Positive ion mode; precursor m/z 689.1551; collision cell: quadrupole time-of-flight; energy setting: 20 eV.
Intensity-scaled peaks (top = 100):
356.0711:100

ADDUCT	[2M+Na]+
FORMULA	C14H14F3NO5
